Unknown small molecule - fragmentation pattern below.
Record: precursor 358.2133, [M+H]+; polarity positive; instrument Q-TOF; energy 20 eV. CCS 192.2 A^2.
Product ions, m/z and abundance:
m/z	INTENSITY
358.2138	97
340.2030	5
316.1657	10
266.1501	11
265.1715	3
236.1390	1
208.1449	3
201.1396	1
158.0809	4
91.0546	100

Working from [M+H]+: M = 358.2133 - 1.0073 = 357.2060 Da.
Mass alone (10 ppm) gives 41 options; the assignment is C20H27N3O3, error +2.2 ppm, RDBE 9.
Working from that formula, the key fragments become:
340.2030 C20H26N3O2+, loss of water (H2O)
316.1657 C17H22N3O3+, loss of propene (C3H6)
266.1501 C13H20N3O3+, loss of toluene (C7H8)
158.0809 C7H12NO3+, loss of C13H16N2
91.0546 C7H7+, loss of C13H21N3O3; benzyl/tropylium
Cleavage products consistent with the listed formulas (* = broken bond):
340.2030 *CC1CN(C(=O)COCc2ccccc2)CC1c1cnn(C(C)C)c1
316.1657 *n1cc(C2CN(C(=O)COCc3ccccc3)CC2CO)cn1
266.1501 *OCC(=O)N1CC(CO)C(c2cnn(C(C)C)c2)C1
158.0809 *OCC(=O)N1CC(*)C(CO)C1
Pretty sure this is CC(C)n1cc(C2CN(C(=O)COCc3ccccc3)CC2CO)cn1 - formula checks out as C20H27N3O3.
